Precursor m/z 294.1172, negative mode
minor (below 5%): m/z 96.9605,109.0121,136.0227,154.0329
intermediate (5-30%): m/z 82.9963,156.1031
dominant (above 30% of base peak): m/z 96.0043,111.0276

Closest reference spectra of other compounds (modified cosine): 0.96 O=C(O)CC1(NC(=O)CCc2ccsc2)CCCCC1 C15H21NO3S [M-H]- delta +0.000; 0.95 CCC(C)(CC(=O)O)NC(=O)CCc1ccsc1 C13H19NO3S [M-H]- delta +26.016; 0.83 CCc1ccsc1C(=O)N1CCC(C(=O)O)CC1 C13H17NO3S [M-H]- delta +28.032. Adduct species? [M-H]-. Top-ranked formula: C15H21NO3S. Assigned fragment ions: 156.1031 C8H14NO2-; 111.0276 C6H7S-; 96.0043 C5H4S-; 82.9963 C4H3S-. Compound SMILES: O=C(CCc1ccsc1)NC1CCCCCC1C(=O)O. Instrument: Bruker timsTOF Pro 2. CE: 60 eV. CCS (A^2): 173.6.
